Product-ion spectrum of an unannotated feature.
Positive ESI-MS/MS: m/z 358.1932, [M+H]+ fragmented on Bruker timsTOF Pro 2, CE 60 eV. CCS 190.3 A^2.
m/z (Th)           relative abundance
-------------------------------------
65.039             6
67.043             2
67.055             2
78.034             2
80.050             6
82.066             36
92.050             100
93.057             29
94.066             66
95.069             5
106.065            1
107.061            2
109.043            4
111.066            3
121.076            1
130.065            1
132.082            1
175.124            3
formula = C20H24FN3O2
smiles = Cc1ccc(F)c(OCC(=O)NC2CCN(Cc3cccnc3)CC2)c1
name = 2-(2-fluoro-5-methylphenoxy)-N-{1-[(pyridin-3-yl)methyl]piperidin-4-yl}acetamide
